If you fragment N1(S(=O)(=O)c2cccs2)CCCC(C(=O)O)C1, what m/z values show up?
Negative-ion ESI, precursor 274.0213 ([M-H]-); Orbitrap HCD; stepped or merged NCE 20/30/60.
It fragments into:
dominant: 230.031 [C9H12NO2S2-] / 82.996 [C4H3S-]
intermediate: 274.020 [C10H12NO4S2-] / 161.969 [C4H4NO2S2-] / 146.958 [C4H3O2S2-] / 77.966 [NO2S-] / 64.970 [HO2S-] / 63.962 [O2S-]
minor: 96.999
